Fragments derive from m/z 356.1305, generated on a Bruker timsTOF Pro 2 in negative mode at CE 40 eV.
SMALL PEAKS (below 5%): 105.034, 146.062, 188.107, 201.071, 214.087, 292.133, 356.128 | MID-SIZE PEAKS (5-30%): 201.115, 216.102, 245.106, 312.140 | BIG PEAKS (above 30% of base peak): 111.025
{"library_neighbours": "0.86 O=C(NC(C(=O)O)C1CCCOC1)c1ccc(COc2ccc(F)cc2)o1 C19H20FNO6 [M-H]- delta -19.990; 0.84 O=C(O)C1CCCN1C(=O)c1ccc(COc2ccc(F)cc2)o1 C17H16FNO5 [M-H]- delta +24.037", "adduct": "[M-H]-", "formula": "C20H20FNO4", "precursor_ion": "C20H19FNO4-", "smiles": "O=C(O)C1CCN(C(=O)c2cccc(COc3cccc(F)c3)c2)CC1"}
